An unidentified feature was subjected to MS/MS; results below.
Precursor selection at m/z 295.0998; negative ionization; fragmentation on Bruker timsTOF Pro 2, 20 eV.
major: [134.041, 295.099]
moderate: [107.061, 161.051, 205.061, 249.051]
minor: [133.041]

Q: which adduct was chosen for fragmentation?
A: [M-H]-
Q: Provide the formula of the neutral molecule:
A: C16H13FN4O
Q: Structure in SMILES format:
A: Cc1ncccc1NC(=O)c1cc(F)ccc1-n1cccn1
Q: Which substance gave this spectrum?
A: 5-fluoro-N-(2-methylpyridin-3-yl)-2-(1H-pyrazol-1-yl)benzamide
